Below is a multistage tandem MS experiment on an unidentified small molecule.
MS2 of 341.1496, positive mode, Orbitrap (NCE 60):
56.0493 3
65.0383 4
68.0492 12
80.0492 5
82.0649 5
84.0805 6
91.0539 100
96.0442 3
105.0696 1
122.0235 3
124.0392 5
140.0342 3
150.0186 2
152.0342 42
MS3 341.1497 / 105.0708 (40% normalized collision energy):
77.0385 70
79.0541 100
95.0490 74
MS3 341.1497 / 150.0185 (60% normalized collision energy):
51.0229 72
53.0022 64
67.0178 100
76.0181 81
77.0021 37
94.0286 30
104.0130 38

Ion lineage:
C19H21N2O4+, minus C11H12N2O4 gives C8H9+
C19H21N2O4+, minus C12H17NO gives C7H4NO3+
1. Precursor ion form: [M+H]+
2. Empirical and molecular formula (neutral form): C19H20N2O4
3. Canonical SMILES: n1cc(C(=O)O)cc(C(=O)N2CCC(COCc3ccccc3)C2)c1
